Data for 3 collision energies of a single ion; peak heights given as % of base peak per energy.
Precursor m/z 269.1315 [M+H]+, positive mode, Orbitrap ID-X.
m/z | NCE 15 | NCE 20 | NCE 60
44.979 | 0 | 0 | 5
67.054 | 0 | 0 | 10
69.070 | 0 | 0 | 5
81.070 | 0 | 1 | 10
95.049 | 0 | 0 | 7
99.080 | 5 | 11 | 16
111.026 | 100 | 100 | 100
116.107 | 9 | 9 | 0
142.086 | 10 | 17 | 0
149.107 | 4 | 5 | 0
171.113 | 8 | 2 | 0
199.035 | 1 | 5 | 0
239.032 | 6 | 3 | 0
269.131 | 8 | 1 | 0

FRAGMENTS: 142.086 C7H12NO2+, 111.026 C6H7S+, 99.080 C6H11O+, 81.070 C6H9+, 67.054 C5H7+
FORMULA: C13H20N2O2S
SMILES: Cc1ccsc1CNC(=O)NCC1CCOCC1
